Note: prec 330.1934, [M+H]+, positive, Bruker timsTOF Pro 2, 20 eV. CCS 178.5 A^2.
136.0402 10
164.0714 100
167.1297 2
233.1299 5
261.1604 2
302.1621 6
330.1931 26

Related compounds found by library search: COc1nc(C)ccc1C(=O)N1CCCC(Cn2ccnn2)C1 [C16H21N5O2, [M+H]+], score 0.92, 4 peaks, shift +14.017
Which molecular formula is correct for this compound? C17H23N5O2
Formula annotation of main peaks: 302.1621 C15H20N5O2+; 233.1299 C13H17N2O2+; 164.0714 C9H10NO2+; 136.0402 C7H6NO2+
Molecular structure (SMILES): CCOc1nc(C)ccc1C(=O)N1CCCC(Cn2cncn2)C1
